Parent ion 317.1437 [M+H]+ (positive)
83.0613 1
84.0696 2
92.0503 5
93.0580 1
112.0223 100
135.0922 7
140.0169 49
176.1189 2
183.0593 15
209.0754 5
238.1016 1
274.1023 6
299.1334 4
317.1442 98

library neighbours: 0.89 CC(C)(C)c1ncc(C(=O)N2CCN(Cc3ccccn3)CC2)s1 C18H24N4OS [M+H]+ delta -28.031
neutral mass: 316.1358
formula: C16H20N4OS
rdbe: 9
groups: amide, tertiary amine, pyridine, piperazine, thiazole
smiles: CCc1ncc(C(=O)N2CCN(Cc3ccccn3)CC2)s1
name: 1-(2-ethyl-1,3-thiazole-5-carbonyl)-4-[(pyridin-2-yl)methyl]piperazine
instrument: Bruker timsTOF Pro 2
collision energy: 20/40/60 eV combined
ccs: 178.1
